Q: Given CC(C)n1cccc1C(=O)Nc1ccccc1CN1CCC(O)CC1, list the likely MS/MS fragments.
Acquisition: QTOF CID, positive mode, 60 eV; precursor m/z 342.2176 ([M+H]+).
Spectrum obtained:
66.034, Intensität 5 = C4H4N+
77.039, Intensität 11 = C6H5+
94.029, Intensität 83 = C5H4NO+
104.050, Intensität 15 = C7H6N+
106.066, Intensität 3 = C7H8N+
132.045, Intensität 100 = C8H6NO+
136.076, Intensität 25 = C8H10NO+
182.061, Intensität 5 = C12H8NO+
198.079, Intensität 4 = C12H10N2O+
199.086, Intensität 3 = C12H11N2O+
Ion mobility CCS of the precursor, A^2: 183.0
